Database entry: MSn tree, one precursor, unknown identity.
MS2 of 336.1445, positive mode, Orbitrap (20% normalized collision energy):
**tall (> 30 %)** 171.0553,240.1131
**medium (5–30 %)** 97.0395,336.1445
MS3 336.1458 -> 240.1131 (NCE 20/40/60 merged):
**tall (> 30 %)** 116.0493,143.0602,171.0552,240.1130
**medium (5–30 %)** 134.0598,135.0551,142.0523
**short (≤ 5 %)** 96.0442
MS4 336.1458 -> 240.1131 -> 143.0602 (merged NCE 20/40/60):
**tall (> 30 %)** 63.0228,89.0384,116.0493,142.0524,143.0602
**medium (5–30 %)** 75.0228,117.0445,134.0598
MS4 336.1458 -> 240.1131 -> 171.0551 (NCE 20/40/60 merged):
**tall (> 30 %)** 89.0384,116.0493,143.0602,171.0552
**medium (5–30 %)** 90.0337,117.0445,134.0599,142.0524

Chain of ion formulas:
C18H18N5O2+ -(C4H4N2O)-> C14H14N3O+ -(C5H7NO)-> C9H7N2+
C18H18N5O2+ -(C4H4N2O)-> C14H14N3O+ -(C4H7N)-> C10H7N2O+
Q: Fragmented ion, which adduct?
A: [M+H]+
Q: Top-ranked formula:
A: C18H17N5O2
Q: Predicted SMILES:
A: O=C(c1cccc(-n2cccn2)c1)N1CCC(Oc2ncccn2)C1
